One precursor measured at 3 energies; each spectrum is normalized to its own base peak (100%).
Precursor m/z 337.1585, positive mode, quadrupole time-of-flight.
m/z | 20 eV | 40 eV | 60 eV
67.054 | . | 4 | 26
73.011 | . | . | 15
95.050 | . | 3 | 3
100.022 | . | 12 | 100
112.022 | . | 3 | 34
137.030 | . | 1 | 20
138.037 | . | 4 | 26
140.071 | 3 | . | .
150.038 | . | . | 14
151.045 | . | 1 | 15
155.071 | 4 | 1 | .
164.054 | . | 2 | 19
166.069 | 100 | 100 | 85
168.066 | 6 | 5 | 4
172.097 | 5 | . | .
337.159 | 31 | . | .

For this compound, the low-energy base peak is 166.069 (C9H12NS+) and the high-energy base peak is 100.022 (C4H6NS+).
Ion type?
[M+H]+
Propose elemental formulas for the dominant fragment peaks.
166.069 C9H12NS+; 164.054 C9H10NS+; 151.045 C8H9NS+; 150.038 C8H8NS+; 138.037 C7H8NS+; 137.030 C7H7NS+; 112.022 C5H6NS+; 100.022 C4H6NS+
Empirical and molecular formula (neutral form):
C17H24N2O3S
Translate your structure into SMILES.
COC(=O)C1CCCC1C(=O)NC1(c2nc(C)cs2)CCCC1
